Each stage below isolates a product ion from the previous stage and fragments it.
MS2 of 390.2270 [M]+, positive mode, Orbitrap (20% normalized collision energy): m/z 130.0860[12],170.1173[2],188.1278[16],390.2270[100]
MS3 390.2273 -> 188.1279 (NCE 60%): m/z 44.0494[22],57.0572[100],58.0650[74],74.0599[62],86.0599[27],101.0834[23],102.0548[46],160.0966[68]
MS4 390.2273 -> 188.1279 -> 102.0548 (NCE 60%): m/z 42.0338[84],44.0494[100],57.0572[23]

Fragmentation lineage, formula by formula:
C22H32NO5+ -(C13H14O2)-> C9H18NO3+ -(C5H10O)-> C4H8NO2+
Predicted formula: C22H32NO5+
Substance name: Sofpironium
What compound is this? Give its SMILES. CCOC(=O)C[N+]1(C)CCC(OC(=O)C(O)(c2ccccc2)C2CCCC2)C1
